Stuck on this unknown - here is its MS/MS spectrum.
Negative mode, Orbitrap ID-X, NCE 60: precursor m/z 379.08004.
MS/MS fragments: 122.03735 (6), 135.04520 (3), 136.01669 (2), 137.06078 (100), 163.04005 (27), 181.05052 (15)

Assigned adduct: [M+Cl]-. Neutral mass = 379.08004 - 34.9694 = 344.1106 Da.
Formula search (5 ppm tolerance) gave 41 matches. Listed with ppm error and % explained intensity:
C15H20O9 -0.3 ppm, 100%
C10H17N8O4P -1.2 ppm, 100%
C16H24O4S2 -2.8 ppm, 100%
C16H21FO5S +3.7 ppm, 100%
C16H16N4O5 -4.2 ppm, 100%
Parsimony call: C15H20O9 (-0.3 ppm, RDBE 6) beats C16H24O4S2, which covers the fragments equally but needs more heteroatom kinds.
Identify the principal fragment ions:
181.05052 C9H9O4-, loss of C6H11ClO5
163.04005 C9H7O3-, loss of C6H13ClO6
137.06078 C8H9O2-, loss of C7H11ClO7
122.03735 C7H6O2-, loss of C8H14ClO7
Each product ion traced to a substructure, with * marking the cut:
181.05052 *Oc1c(O)cccc1CCC(=O)O
163.04005 *c1c(O)cccc1CCC(=O)O
137.06078 *CCc1cccc(O)c1O*
122.03735 *Cc1cccc(O)c1O*
Molecule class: Organic oxygen compounds > Organooxygen compounds > Carbohydrates and carbohydrate conjugates
Record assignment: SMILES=O=C(O)CCc1cccc(O)c1OC1OC(CO)C(O)C(O)C1O; formula=C15H20O9
